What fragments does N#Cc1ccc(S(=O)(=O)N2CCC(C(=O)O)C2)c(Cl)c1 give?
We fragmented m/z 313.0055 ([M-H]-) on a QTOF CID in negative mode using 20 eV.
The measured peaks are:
Mz: [142.066, 151.007, 164.015, 205.054, 233.039, 269.015, 277.029, 313.005]
i: [6, 5, 2, 29, 9, 100, 13, 14]
ion: [null, null, null, null, "C11H9N2O2S-", "C11H10ClN2O2S-", "C12H9N2O4S-", "C12H10ClN2O4S-"]
